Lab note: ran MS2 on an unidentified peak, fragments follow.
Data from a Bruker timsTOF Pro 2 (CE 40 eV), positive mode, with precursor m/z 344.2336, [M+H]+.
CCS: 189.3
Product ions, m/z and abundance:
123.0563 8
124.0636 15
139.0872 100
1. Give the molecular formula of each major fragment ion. 139.0872 C7H11N2O+; 124.0636 C6H8N2O+; 123.0563 C6H7N2O+
2. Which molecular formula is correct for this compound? C20H29N3O2
3. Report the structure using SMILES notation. COc1c(CN2CCC(OCc3ccccc3C)CC2)c(C)nn1C
4. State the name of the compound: 1-[(5-methoxy-1,3-dimethyl-1H-pyrazol-4-yl)methyl]-4-[(2-methylphenyl)methoxy]piperidine
